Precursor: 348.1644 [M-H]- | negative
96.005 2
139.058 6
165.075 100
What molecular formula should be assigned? C19H27NO3S. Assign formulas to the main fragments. 165.075 C10H13S-, 139.058 C8H11S-. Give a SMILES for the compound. O=C(NC1CCCC(C(=O)O)CC1)c1csc(C2CCCCC2)c1. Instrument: Bruker timsTOF Pro 2. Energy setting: 60 eV. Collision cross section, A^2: 184.0.
